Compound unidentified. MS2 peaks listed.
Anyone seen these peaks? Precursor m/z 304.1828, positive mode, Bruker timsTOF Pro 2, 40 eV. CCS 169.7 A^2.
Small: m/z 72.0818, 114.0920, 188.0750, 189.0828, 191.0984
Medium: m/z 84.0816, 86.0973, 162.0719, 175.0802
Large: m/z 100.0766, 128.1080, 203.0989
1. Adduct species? [M+H]+
2. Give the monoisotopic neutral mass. 303.1747
3. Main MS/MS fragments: 203.0989 C12H12FN2+, 191.0984 C11H12FN2+, 189.0828 C11H10FN2+, 162.0719 C10H9FN+, 128.1080 C7H14NO+, 100.0766 C5H10NO+, 86.0973 C5H12N+, 84.0816 C5H10N+
4. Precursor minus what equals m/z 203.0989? C5H11NO
5. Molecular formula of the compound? C17H22FN3O
6. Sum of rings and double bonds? 8
7. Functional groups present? tertiary amine, aniline nitrogen, benzene ring, pyridine, aryl fluoride
8. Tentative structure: Cc1cc(NCCN2CCCOCC2)c2cccc(F)c2n1
